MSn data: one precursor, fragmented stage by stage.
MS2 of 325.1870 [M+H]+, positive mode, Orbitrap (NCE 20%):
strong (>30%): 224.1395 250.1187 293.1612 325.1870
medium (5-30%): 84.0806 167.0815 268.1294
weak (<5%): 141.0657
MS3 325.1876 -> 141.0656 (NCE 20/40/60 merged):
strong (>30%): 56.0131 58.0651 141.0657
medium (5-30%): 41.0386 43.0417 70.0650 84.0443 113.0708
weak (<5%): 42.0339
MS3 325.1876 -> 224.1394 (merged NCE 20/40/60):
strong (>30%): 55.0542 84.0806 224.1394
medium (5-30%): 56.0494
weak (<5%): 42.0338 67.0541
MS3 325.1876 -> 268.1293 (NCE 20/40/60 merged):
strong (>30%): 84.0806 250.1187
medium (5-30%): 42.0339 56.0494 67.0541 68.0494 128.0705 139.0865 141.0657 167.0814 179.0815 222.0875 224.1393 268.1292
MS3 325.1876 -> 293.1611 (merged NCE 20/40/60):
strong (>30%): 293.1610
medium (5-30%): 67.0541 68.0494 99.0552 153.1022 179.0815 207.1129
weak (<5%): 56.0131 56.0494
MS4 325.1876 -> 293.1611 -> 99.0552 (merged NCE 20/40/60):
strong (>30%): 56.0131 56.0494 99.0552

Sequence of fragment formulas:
C15H25N4O4+ -(C9H16N2O2)-> C6H9N2O2+
C15H25N4O4+ -(C4H7NO2)-> C11H18N3O2+
C15H25N4O4+ -(C3H7N)-> C12H18N3O4+
C15H25N4O4+ -(CH4O)-> C14H21N4O3+ -(C10H14N2O2)-> C4H7N2O+
Formula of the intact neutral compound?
C15H24N4O4
Report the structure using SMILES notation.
COCCNC(=O)N1CCC(N2CC(=O)N(C3CC3)C2=O)CC1
Which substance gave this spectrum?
4-(3-cyclopropyl-2,4-dioxoimidazolidin-1-yl)-N-(2-methoxyethyl)piperidine-1-carboxamide
